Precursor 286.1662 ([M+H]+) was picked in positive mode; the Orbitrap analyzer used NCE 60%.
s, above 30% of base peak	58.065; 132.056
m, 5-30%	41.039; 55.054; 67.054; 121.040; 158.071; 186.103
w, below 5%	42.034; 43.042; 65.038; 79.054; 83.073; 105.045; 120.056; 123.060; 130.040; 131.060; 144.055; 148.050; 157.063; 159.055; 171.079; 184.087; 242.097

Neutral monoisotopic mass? 285.1590. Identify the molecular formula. C15H19N5O. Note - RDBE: 9. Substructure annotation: aniline nitrogen, nitrile, urea, pyridine, piperidine. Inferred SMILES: N#Cc1ccc(N2CCC(NC(=O)NC3CC3)CC2)nc1.
